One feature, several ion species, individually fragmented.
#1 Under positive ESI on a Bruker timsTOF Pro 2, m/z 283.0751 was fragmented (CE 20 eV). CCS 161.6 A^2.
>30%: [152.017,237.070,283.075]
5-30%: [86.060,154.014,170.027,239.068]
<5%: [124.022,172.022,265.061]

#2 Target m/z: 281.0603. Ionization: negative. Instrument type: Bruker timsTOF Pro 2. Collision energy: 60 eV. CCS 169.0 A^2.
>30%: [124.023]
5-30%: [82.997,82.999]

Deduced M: 282.0678 from 283.0751 as [M+H]+; 282.0676 from 281.0603 as [M-H]-.
Molecular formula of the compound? C12H14N2O4S
Interpreted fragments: from the [M+H]+ precursor, 237.070 C11H13N2O2S+, 152.017 C7H6NOS+, 86.060 C4H8NO+
Assigned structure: O=C(O)C1COCCN1C(=O)c1csc(C2CC2)n1
